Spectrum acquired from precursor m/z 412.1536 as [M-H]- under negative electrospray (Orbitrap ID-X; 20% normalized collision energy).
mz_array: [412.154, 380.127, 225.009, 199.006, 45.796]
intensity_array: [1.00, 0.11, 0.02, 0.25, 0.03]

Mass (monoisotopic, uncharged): 413.1621
Anyone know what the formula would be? C18H27N3O6S
Can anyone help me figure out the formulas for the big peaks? 380.127 C17H22N3O5S-
Which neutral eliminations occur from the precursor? CH4O (methanol) to 380.127
Canonical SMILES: c1cc(OC)c(S(=O)(=O)NCC2CCN(C(=O)N(C)C)CC2)cc1C(=O)OC
